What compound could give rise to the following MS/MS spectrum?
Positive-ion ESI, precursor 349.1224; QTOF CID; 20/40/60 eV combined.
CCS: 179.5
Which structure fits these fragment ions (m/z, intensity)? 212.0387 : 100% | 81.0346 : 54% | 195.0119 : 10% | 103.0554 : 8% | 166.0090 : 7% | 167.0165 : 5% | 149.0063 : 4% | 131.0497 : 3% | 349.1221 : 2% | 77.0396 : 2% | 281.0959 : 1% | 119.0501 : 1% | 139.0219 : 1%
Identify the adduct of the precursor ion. [M+H]+. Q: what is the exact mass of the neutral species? 348.1144. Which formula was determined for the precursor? C17H21N2O4S+. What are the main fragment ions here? 212.0387 C9H10NO3S+; 195.0119 C9H7O3S+; 166.0090 C8H6O2S+; 103.0554 C8H7+; 81.0346 C5H5O+. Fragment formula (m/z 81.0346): C5H5O+. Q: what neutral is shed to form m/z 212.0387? C8H11NO. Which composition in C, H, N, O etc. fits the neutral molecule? C17H20N2O4S. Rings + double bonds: 9. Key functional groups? amide; sulfonamide; benzene ring; furan. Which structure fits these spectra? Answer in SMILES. Cc1cc(C)c(S(N)(=O)=O)cc1C(=O)N(Cc1ccco1)C1CC1. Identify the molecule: N-cyclopropyl-N-[(furan-2-yl)methyl]-2,4-dimethyl-5-sulfamoylbenzamide.
